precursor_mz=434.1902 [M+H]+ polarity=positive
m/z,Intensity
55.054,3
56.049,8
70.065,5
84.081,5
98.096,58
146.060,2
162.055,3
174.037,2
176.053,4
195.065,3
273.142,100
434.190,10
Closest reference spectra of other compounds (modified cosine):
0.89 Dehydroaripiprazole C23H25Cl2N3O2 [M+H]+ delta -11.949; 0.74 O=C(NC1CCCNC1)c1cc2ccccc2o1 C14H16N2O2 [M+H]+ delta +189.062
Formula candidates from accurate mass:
C20H30F3N3S2 (-0.9 ppm), C19H26F3N3O5 (+1.1 ppm), C15H36N3O5PS2 (-1.1 ppm), C25H27N3O2S (+1.2 ppm), C16H34Cl2FN5OS (-3.7 ppm); 72 CHNOPSFCl formulas within 5 ppm
Formula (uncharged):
C25H27N3O2S
What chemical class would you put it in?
Diazinanes / Piperazines
Give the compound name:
Brexpiprazole
Give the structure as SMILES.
O=c1ccc2ccc(OCCCCN3CCN(c4cccc5sccc45)CC3)cc2[nH]1
Instrument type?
Orbitrap ID-X
Which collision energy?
NCE 20/30/60 merged
